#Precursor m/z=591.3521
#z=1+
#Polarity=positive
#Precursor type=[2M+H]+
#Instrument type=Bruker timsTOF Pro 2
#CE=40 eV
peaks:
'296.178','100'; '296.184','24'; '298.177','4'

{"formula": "C15H25N3OS", "fragments": "296.178 C15H26N3OS+"}
